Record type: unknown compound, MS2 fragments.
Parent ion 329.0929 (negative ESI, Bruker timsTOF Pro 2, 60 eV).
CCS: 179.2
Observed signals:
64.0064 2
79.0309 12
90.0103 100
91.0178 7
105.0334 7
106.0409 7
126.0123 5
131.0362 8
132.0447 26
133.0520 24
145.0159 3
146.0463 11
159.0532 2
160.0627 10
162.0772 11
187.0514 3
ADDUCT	[M-H]-
NEUTRAL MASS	330.0996
PRECURSOR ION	C15H14ClN6O-
FRAGMENTS	162.0772 C7H8N5-, 133.0520 C6H5N4-, 132.0447 C8H6NO-
FORMULA	C15H15ClN6O
RDBE	11
GROUPS	amide, aniline nitrogen, benzene ring, pyrazole, pyrimidine, aryl chloride
SMILES	CN(CC(=O)Nc1ccc(Cl)cc1)c1ncnc2c1cnn2C
